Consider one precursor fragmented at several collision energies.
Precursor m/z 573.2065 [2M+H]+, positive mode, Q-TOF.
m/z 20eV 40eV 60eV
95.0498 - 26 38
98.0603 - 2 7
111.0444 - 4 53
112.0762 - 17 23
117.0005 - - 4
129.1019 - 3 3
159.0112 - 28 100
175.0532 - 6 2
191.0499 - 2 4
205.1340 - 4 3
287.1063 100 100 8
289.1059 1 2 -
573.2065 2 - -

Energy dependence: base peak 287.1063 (C12H19N2O4S+) at low CE -> 159.0112 (C6H7O3S+) at high CE.
Assign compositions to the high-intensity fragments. 287.1063 C12H19N2O4S+; 159.0112 C6H7O3S+; 112.0762 C6H10NO+; 95.0498 C6H7O+. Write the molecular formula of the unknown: C12H18N2O4S. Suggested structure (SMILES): Cc1cc(S(=O)(=O)NCC2(C)CCC(=O)N2)c(C)o1. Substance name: 2,5-dimethyl-N-[(2-methyl-5-oxopyrrolidin-2-yl)methyl]furan-3-sulfonamide.
